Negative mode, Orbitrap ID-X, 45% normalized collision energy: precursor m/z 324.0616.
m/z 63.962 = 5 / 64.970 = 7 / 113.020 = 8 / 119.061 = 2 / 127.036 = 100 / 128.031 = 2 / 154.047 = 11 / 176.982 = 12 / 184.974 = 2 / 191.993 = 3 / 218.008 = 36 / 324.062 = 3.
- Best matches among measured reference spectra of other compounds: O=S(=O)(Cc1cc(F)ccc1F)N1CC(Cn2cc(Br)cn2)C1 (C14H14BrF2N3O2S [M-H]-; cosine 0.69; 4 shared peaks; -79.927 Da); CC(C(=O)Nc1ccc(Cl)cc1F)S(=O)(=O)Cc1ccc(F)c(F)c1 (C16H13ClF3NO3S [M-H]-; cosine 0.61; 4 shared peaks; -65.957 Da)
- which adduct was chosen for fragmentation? [M-H]-
- Formula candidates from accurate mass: C17H12FN3OS (+1.1 ppm), C13H15ClF3NO3 (-1.2 ppm), C14H13F2N3O2S (-2.4 ppm); 35 CHNOPSFCl formulas within 5 ppm
- Determine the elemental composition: C14H13F2N3O2S
- Resolved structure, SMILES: O=S(=O)(NC1CN(c2ccccn2)C1)c1cc(F)cc(F)c1
